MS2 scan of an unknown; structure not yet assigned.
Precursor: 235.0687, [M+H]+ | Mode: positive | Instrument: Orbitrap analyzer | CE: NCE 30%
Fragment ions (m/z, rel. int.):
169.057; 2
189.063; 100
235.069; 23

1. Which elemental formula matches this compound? C9H9F3N2O2
2. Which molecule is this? 2-(trifluoromethyl)-5H,6H,7H,8H-imidazo[1,2-a]pyridine-8-carboxylic acid
3. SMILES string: O=C(O)C1CCCn2cc(C(F)(F)F)nc21
